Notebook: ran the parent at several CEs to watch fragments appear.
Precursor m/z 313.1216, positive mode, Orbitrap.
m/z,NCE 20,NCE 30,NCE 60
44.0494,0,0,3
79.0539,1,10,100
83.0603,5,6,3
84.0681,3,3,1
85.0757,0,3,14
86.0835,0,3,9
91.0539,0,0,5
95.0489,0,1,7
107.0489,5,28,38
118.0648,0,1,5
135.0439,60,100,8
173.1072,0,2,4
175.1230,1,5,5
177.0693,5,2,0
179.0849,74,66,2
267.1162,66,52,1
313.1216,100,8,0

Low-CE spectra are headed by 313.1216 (C14H21N2O4S+); high-CE spectra are headed by 79.0539 (C6H7+).
ADDUCT: [M+H]+
FRAGMENTS: 267.1162 C13H19N2O2S+; 179.0849 C6H15N2O2S+; 135.0439 C8H7O2+; 107.0489 C7H7O+; 85.0757 C4H9N2+; 79.0539 C6H7+
FORMULA: C14H20N2O4S
SMILES: CCS(=O)(=O)N1CCN(C(C(=O)O)c2ccccc2)CC1
